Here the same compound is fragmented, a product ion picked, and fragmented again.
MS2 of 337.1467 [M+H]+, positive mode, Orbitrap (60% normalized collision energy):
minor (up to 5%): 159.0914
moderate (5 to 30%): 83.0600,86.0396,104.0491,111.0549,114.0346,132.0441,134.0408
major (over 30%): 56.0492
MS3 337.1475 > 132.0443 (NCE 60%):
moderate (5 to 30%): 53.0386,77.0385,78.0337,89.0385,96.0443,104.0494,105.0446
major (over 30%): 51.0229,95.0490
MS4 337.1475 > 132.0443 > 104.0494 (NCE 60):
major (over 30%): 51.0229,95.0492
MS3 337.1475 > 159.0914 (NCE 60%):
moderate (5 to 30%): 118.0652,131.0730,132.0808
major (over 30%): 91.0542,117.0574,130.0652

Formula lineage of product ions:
C16H19F2N4O2+ -(C6H8F2N2O2)-> C10H11N2+
Formula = C16H18F2N4O2
Smiles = Cc1c(NC(=O)N2CCC(F)(F)C2)c(=O)n(-c2ccccc2)n1C
